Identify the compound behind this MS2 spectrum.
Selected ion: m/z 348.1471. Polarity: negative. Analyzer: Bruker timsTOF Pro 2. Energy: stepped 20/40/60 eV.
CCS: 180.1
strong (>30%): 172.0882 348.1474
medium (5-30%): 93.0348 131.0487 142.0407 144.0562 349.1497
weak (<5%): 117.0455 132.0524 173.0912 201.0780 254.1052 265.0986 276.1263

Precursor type [M-H]-; M(neutral) = 348.1471 + 1.0073 = 349.1544 Da.
54 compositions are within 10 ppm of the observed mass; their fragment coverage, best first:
C19H19N5O2 +1.4 ppm, 92%
C16H20FN5O3 -1.8 ppm, 91%
C17H24N3O3P -3.3 ppm, 91%
Given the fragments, C19H19N5O2 is the most plausible formula (+1.4 ppm; RDBE 13).
Peak-by-peak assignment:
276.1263 C16H14N5-, loss of C3H4O2
254.1052 C13H12N5O-, loss of C6H6O
201.0780 C10H9N4O-, loss of C9H9NO
142.0407 C8H4N3-, loss of C11H14N2O2
131.0487 C9H7O-, loss of C10H11N5O
93.0348 C6H5O-, loss of C13H13N5O
Structure: c1ccc(-c2nnnn2C2CC2)c(NC(=O)C(C)Oc2ccccc2)c1 (C19H19N5O2).
